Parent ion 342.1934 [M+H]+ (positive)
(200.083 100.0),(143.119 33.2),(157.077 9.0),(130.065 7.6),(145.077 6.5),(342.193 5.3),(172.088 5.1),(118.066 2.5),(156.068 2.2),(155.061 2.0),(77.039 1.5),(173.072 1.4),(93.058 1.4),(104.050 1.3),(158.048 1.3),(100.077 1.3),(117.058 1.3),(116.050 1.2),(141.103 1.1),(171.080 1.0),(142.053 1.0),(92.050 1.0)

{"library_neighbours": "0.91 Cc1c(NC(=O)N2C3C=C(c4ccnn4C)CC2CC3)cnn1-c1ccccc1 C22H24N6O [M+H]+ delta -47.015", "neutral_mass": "341.1852", "formula": "C18H23N5O2", "smiles": "O=C(Nc1cnn(-c2ccccc2)c1C)N1CCN2CCOCC2C1", "instrument": "Bruker timsTOF Pro 2", "collision_energy": "stepped 20/40/60 eV", "ccs": "190.7"}
